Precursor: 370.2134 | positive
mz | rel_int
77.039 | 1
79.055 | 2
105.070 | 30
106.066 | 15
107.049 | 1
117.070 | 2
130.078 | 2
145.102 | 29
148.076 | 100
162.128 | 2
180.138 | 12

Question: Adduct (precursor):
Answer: [M+H]+
Question: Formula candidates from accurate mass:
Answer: C14H27N9OS (+0.5 ppm), C21H27N3O3 (+2.4 ppm), C16H33F2N3S2 (-6.2 ppm), C15H32FN3O4S (-9.8 ppm); 44 CHNOPSFCl formulas within 10 ppm
Question: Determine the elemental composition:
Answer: C21H27N3O3
Question: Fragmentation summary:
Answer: 180.138 C11H18NO+, 148.076 C9H10NO+, 145.102 C11H13+, 106.066 C7H8N+, 105.070 C8H9+
Question: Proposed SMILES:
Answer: CC(=O)Nc1cccc(CNC(=O)NCC(CO)Cc2ccc(C)cc2)c1
Question: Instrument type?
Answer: Bruker timsTOF Pro 2
Question: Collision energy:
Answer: 40 eV
Question: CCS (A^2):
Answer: 183.4
